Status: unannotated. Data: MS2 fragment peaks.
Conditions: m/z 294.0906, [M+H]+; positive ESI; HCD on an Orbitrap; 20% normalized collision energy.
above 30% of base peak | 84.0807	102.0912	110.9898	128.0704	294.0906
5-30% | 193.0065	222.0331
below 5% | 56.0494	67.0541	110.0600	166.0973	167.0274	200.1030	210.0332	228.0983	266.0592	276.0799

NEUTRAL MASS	293.0834
PRECURSOR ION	C13H16N3O3S+
FORMULA	C13H15N3O3S
SMILES	C1CC(O)CCN1C(=O)Nc1cc(-c2cccs2)on1
